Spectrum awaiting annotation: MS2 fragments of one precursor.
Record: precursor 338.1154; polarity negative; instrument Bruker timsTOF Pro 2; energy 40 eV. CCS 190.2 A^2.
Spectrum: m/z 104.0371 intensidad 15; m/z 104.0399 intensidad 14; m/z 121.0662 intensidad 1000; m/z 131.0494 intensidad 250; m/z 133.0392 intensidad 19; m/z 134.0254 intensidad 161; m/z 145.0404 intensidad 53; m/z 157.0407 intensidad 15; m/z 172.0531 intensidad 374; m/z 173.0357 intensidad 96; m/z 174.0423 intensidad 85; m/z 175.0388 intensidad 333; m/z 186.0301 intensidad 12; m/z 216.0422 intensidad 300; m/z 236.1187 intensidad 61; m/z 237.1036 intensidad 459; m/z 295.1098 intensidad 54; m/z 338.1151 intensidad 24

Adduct [M-H]- -> M = 338.1154 + 1.0073 = 339.1227 Da
Within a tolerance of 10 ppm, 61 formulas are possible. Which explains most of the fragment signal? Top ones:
C11H17N9O2S +0.2 ppm, 100%
C18H17N3O4 +2.3 ppm, 100%
C14H21F3NO3P +4.6 ppm, 98%
C13H18ClN7O2 +4.8 ppm, 98%
C12H18N7O3P +5.3 ppm, 100%
Parsimony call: C18H17N3O4 (+2.3 ppm, RDBE 12) beats C11H17N9O2S, which covers the fragments equally but needs more heteroatom kinds.
Fragment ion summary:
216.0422 C10H6N3O3-, loss of C8H10O
172.0531 C9H6N3O-, loss of C9H10O3
145.0404 C8H5N2O-, loss of C10H11NO3
131.0494 C9H7O-, loss of C9H9N3O3
121.0662 C8H9O-, loss of C10H7N3O3
For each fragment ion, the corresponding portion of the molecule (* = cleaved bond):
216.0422 *CC(=O)Nc1cccc(-c2noc(=O)[nH]2)c1
121.0662 *Oc1cc(C)ccc1C
Structure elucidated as Cc1ccc(C)c(OCC(=O)Nc2cccc(-c3noc(=O)[nH]3)c2)c1; its formula is C18H17N3O4.
